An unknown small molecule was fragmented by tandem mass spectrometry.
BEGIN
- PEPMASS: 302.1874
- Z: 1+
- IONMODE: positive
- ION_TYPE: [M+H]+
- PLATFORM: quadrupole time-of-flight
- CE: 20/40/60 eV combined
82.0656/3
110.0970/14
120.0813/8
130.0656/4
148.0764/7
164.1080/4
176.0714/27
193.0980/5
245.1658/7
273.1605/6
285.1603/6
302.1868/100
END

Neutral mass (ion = [M+H]+): 302.1874 - 1.0073 = 301.1801 Da.
Got 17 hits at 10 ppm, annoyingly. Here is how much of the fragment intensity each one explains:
C8H25FN7O2P +3.3 ppm, 73%
C17H23N3O2 +3.6 ppm, 100%
C12H24ClN7 +6.5 ppm, 60%
C10H20FN9O +8.8 ppm, 54%
C17H23N3O2 accounts for the largest share of fragment intensity and is selected (+3.6 ppm, RDBE 8).
Here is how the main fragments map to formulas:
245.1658 C15H21N2O+, loss of C2H3NO
176.0714 C10H10NO2+, loss of C7H14N2
148.0764 C9H10NO+, loss of C8H14N2O
120.0813 C8H10N+, loss of C9H14N2O2
110.0970 C7H12N+, loss of C10H12N2O2
Answer: N-{5-azaspiro[3.4]octan-8-yl}-2-oxo-1,2,5,6,7,8-hexahydroquinoline-4-carboxamide; C17H23N3O2; O=C(NC1CCNC12CCC2)c1cc(=O)[nH]c2c1CCCC2
